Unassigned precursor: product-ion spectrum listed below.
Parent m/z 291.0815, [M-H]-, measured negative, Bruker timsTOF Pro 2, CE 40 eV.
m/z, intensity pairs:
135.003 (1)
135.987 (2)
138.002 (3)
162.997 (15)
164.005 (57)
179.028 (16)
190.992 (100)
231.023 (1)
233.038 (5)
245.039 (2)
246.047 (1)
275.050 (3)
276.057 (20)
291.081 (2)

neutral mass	292.0882
fragments	276.057 C13H12N2O3S-, 190.992 C8H3N2O2S-, 179.028 C8H7N2OS-, 164.005 C7H4N2OS-, 162.997 C7H3N2OS-
formula	C14H16N2O3S
rdbe	8
groups	amide, methoxy, benzene ring, thiazole
smiles	COc1cccc2sc(NC(=O)C3CCCOC3)nc12
name	N-(4-methoxy-1,3-benzothiazol-2-yl)oxane-3-carboxamide
